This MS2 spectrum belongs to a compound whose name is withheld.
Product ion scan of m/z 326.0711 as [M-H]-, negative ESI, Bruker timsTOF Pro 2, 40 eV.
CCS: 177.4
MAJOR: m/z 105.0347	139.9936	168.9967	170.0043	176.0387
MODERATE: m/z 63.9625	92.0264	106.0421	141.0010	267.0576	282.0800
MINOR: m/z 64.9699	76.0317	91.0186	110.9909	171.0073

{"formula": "C14H17NO6S", "rdbe": "7", "groups": "carboxylic acid; methoxy; sulfonamide; benzene ring", "smiles": "COc1cc(C(=O)O)ccc1S(=O)(=O)N(C1CC1)C1COC1"}
